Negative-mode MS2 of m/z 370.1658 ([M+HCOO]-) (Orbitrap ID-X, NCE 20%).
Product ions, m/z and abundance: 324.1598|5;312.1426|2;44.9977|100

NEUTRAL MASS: 325.1678
FORMULA: C20H23NO3
SMILES: CCc1ccc(CCNC(=O)c2ccc(C3(O)COC3)cc2)cc1
